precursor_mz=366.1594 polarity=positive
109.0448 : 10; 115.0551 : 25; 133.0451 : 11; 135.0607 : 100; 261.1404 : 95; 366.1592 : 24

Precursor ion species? [M+Na]+
Theoretical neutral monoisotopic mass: 343.1696
Formulas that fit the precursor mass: C12H22FN9S (-0.3 ppm), C16H23F2N3O3 (-1.7 ppm), C19H22FN3O2 (+1.7 ppm), C16H26ClF4N (+3.5 ppm), C11H26FN5O4S (+3.6 ppm); 43 CHNOPSFCl formulas within 10 ppm
What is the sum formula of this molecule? C19H22FN3O2
How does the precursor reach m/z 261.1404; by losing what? C4H4NNaO
Motif-indicating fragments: 109.0448 = fluorobenzyl
Write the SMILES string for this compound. Cc1cc(CN2CCN(C(=O)C3(c4ccc(F)cc4)CC3)CC2)no1
MS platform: Bruker timsTOF Pro 2
Collision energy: 20/40/60 eV combined
Collision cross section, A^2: 177.8
